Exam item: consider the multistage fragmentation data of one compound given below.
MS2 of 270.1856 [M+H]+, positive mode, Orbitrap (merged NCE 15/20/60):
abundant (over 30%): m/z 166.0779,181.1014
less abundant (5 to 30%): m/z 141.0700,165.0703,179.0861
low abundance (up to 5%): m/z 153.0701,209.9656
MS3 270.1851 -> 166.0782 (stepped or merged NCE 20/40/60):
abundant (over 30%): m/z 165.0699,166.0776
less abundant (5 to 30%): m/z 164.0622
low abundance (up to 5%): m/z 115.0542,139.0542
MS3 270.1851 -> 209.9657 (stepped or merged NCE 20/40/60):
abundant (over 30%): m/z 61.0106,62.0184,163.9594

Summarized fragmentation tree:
C18H24NO+ -(C5H14NO)-> C13H10+
- Chemical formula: C18H23NO
- What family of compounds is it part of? Benzenoids > Benzene and substituted derivatives > Diphenylmethanes
- Suggested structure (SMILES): Cc1ccccc1C(OCCN(C)C)c1ccccc1
- Putative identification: Lopac-O-3752
